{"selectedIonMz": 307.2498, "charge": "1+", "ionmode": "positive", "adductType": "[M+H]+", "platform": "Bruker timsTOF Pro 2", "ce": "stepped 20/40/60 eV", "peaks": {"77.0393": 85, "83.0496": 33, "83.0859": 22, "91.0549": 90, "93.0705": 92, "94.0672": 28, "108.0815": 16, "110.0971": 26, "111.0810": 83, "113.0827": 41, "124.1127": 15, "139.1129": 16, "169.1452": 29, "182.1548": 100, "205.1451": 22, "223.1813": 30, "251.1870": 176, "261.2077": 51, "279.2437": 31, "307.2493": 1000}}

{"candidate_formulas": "C17H30N4O (+1.8 ppm), C15H35N2O2P (-3.6 ppm), C10H27FN10 (+6.9 ppm), C14H34N4OS (-9.2 ppm); 7 CHNOPSFCl formulas within 10 ppm", "formula": "C17H30N4O", "smiles": "CCOC1CC(N(C)Cc2cn(C(C)(C)C)nn2)C12CCC2"}
